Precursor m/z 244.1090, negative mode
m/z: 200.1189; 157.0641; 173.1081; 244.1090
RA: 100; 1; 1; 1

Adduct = [M-H]-
Candidate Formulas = C13H15N3O2 (-0.6 ppm), C10H19ClF3N (+1.9 ppm), C8H16ClN7 (+2.9 ppm), C8H18F3N3S (-4.4 ppm), C8H15F4N3O (+4.7 ppm); 6 CHNOPSFCl formulas within 5 ppm
Formula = C13H15N3O2
Fragments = 200.1189 C12H14N3-
Smiles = c1(C(=O)O)cc(C2CC2)nc2c1cnn2C(C)C
Instrument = Orbitrap ID-X
Collision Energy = 30% (normalized)
